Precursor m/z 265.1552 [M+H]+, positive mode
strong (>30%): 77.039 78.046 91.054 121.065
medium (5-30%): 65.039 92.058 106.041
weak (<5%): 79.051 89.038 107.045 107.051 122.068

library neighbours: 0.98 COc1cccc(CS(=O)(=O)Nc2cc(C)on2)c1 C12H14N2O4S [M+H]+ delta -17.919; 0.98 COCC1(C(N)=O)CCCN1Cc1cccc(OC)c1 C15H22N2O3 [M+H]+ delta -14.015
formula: C14H20N2O3
fragments: 121.065 C8H9O+, 91.054 C7H7+, 78.046 C6H6+
diagnostic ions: 91.054 = benzyl/tropylium, 77.039 = phenyl
smiles: C1(C(N)=O)CN(Cc2cccc(OC)c2)CC(C)O1
instrument: Bruker timsTOF Pro 2
collision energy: 60 eV
ccs: 164.4
